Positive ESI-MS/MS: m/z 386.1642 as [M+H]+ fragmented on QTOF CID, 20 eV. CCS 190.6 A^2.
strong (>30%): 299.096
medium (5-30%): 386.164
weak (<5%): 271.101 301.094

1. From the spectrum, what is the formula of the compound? C21H24ClN3O2
2. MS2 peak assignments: 299.096 C17H16ClN2O+
3. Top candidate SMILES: O=C1C(Nc2ccccc2CN2CCOCC2)CCN1c1cccc(Cl)c1
4. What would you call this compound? 1-(3-chlorophenyl)-3-({2-[(morpholin-4-yl)methyl]phenyl}amino)pyrrolidin-2-one
